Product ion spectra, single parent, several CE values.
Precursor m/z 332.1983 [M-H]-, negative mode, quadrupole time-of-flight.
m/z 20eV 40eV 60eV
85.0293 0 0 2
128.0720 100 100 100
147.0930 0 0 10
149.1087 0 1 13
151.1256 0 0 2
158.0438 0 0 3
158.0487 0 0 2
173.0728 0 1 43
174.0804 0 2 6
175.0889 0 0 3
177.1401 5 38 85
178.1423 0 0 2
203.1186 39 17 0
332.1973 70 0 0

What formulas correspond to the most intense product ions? 203.1186 C12H15N2O-; 177.1401 C11H17N2-; 173.0728 C10H9N2O-; 149.1087 C9H13N2-; 147.0930 C9H11N2-; 128.0720 C6H10NO2-. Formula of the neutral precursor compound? C18H27N3O3. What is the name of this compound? 1-{2-[2-(butan-2-yl)-4,6-dimethylpyrimidin-5-yl]acetyl}-3-methylpyrrolidine-3-carboxylic acid. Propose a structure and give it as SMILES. CC1(C(=O)O)CCN(C(=O)Cc2c(C)nc(C(C)CC)nc2C)C1.
